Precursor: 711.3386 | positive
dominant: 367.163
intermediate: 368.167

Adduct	[2M+Na]+
Formula	C19H24N2O4
Precursor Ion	C38H48N4NaO8+
Fragments	367.163 C19H24N2NaO4+
Instrument	Bruker timsTOF Pro 2
Collision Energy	20 eV
Ccs	264.2
